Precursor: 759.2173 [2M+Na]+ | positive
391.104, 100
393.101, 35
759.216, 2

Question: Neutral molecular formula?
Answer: C17H21ClN2O5
Question: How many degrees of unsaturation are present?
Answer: 8
Question: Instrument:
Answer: Bruker timsTOF Pro 2
Question: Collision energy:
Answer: 20 eV
Question: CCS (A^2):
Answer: 266.0
